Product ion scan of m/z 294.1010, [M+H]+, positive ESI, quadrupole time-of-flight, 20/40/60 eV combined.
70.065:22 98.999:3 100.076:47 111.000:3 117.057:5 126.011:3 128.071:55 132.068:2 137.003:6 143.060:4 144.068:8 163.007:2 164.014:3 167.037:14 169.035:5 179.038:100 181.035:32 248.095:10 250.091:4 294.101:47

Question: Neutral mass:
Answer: 293.0931
Question: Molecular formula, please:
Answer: C14H16ClN3O2
Question: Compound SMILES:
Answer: Cn1c(CN2CCCC2C(=O)O)nc2cc(Cl)ccc21
